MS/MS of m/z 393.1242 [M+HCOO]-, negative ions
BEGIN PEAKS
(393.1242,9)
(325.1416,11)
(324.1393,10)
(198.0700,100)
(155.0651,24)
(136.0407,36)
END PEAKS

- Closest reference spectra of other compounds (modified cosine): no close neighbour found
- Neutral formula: C16H20N4O3S
- Give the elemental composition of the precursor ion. C17H21N4O5S-
- What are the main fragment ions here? 198.0700 C8H12N3OS-; 155.0651 C7H11N2S-; 136.0407 C7H6NO2-
- Compound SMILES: CCc1nc(C(C)NC(=O)NCCc2ccc([N+](=O)[O-])cc2)cs1
- MS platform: Bruker timsTOF Pro 2
- CE: 20 eV
- Collision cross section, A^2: 194.7
